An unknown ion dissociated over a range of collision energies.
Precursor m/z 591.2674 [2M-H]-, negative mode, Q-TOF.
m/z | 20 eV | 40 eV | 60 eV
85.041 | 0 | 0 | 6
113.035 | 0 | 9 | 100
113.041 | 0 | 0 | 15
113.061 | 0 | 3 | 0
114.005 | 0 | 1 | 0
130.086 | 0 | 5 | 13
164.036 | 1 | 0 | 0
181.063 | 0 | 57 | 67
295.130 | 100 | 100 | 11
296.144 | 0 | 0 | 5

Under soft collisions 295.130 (C14H19N2O5-) leads; under hard collisions 113.035 (C4H5N2O2-) leads.
Fragments	295.130 C14H19N2O5-, 181.063 C8H9N2O3-, 130.086 C6H12NO2-, 113.035 C4H5N2O2-
Formula	C14H20N2O5
Smiles	CCCC(CNC(=O)C(C)NC(=O)c1ccco1)C(=O)O
